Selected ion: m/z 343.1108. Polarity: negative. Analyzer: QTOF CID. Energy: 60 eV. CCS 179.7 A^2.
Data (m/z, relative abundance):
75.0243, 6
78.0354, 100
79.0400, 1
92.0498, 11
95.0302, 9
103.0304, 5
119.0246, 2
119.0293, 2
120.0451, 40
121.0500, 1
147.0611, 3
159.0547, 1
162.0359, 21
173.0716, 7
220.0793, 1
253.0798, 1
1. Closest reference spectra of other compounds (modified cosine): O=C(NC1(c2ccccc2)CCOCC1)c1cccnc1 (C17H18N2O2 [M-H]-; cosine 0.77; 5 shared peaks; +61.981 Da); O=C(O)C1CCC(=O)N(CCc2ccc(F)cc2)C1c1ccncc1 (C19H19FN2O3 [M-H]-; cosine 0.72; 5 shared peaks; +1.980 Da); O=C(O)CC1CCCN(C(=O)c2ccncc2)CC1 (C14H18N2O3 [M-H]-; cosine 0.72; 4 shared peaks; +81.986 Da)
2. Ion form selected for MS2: [M-H]-
3. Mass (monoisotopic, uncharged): 344.1172
4. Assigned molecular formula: C18H17FN2O4
5. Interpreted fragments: 162.0359 C9H5FNO-, 92.0498 C6H6N-, 78.0354 C5H4N-
6. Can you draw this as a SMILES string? c1c(C(=O)NC2(c3cccc(F)c3)CCOCC2)ccnc1C(=O)O
